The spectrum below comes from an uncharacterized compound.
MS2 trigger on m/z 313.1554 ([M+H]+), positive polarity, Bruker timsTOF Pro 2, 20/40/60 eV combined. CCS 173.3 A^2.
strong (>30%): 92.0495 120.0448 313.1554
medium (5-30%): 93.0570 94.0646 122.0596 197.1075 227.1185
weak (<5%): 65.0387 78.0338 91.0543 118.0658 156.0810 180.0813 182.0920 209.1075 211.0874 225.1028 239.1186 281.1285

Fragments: 227.1185 C14H15N2O+; 120.0448 C7H6NO+; 94.0646 C6H8N+; 93.0570 C6H7N+; 92.0495 C6H6N+
Formula: C18H20N2O3
Smiles: COC(=O)CCN(C(=O)c1ccc(C)nc1)c1ccccc1C
